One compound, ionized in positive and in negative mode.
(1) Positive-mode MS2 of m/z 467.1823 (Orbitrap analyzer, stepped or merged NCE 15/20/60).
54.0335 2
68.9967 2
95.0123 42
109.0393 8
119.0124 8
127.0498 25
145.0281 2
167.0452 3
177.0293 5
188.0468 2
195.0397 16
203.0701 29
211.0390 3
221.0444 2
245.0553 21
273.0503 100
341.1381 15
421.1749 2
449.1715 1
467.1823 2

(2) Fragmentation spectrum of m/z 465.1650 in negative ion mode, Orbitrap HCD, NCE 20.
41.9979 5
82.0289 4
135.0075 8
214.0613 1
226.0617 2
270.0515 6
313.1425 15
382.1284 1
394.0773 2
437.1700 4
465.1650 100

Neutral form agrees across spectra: 466.1750 from 467.1823 as [M+H]+; 466.1723 from 465.1650 as [M-H]-.
1. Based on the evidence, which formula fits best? C25H26N2O7
2. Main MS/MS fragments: from the [M+H]+ precursor, 273.0503 C13H9N2O5+; 245.0553 C12H9N2O4+; 195.0397 C8H7N2O4+; 127.0498 C5H7N2O2+; 95.0123 C5H3O2+
3. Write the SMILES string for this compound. COc1cc(C2C(C(=O)c3ccco3)=C(O)C(=O)N2c2cc(C)on2)ccc1OCCC(C)C
